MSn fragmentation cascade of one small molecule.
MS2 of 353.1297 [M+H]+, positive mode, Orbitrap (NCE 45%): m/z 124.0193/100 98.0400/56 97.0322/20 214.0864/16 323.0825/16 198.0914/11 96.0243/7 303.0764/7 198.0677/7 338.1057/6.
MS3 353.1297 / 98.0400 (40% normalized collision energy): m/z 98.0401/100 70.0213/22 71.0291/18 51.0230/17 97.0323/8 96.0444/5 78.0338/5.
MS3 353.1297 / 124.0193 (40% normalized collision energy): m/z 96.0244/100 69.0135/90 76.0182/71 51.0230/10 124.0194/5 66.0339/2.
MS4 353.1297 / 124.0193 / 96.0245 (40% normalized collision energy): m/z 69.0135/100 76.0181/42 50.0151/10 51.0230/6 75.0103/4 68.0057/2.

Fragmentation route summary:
C20H18FN2O3+, minus C15H13NO3 gives C5H5FN+
C20H18FN2O3+, minus C14H15NO2 gives C6H3FNO+, minus CO gives C5H3FN+
Which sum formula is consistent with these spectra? C20H17FN2O3. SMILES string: COc1ccc(OC)c(-c2ccc(NC(=O)c3ccncc3F)cc2)c1. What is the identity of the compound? Synta66.
